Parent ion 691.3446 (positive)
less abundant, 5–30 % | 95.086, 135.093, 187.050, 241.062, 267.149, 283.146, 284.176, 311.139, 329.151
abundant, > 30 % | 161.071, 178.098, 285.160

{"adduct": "[2M+H]+", "formula": "C18H23N3O4", "precursor_ion": "C36H47N6O8+", "groups": "carboxylic acid; amide; urea; benzene ring", "smiles": "O=C(O)C1(C(=O)Nc2ccc3c(c2)N(C(N)=O)CC3)CCCCCC1", "instrument": "Bruker timsTOF Pro 2", "collision_energy": "60 eV", "ccs": "266.6"}
